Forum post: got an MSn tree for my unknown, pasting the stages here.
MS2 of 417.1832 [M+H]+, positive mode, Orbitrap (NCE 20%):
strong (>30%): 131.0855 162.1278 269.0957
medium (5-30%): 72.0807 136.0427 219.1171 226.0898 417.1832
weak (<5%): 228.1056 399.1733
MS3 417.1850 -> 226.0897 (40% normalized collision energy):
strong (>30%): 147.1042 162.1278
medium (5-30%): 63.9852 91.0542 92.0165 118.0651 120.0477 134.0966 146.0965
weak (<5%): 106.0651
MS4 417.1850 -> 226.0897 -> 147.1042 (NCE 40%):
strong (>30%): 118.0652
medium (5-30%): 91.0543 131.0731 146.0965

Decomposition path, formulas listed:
C22H29N2O4S+ -(C11H13NO2)-> C11H16NO2S+ -(CH3O2S)-> C10H13N+
Q: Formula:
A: C22H28N2O4S
Q: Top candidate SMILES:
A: c1cc(S(=O)(=O)N(CC)CC)ccc1CNC(=O)C1(O)CCc2ccccc2C1
Q: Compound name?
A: N-{[4-(diethylsulfamoyl)phenyl]methyl}-2-hydroxy-1,2,3,4-tetrahydronaphthalene-2-carboxamide
